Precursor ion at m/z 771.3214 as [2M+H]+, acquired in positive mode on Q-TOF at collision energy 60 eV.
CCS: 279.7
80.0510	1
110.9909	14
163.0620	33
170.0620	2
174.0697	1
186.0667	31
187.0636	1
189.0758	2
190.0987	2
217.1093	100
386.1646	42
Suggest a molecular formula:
C19H23N5O2S
Groups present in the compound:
amide; piperidine; thiophene; pyrimidine
Elucidated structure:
CCCN(C(=O)c1cccs1)C1CCN(c2ncnc3onc(C)c23)CC1
